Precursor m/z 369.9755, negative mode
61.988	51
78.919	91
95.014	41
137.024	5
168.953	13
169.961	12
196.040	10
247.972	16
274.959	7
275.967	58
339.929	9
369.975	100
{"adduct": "[M-H]-", "formula": "C14H14BrNO4S", "fragments": "169.961 C6H5BrN-; 168.953 C6H4BrN-; 78.919 Br-", "rdbe": "8", "smiles": "COc1ccc(OC)c(S(=O)(=O)Nc2ccc(Br)cc2)c1", "instrument": "Orbitrap ID-X", "collision_energy": "NCE 20/45/60 merged"}
